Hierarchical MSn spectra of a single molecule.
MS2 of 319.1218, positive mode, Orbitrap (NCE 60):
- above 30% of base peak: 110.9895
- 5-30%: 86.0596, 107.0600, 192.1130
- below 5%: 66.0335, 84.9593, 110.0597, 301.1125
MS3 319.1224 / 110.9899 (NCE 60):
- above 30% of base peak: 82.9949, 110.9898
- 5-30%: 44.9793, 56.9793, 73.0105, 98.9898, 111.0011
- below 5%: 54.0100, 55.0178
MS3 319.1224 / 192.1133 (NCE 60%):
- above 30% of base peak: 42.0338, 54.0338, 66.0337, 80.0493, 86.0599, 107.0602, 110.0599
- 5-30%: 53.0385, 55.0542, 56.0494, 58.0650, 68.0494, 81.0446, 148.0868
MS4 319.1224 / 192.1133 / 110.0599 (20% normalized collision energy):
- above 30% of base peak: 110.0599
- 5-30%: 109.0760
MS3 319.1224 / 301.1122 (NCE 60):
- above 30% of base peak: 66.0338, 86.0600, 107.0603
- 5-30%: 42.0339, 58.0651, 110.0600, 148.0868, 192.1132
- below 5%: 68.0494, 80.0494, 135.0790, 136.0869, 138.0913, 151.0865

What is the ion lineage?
C15H19N4O2S+, minus C10H16N4O gives C5H3OS+
C15H19N4O2S+, minus C5H5NOS gives C10H14N3O+
C15H19N4O2S+, minus H2O gives C15H17N4OS+
1. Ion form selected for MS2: [M+H]+
2. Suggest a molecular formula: C15H18N4O2S
3. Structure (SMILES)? Cc1cc(N2CCOCC2)nc(CNC(=O)c2cccs2)n1
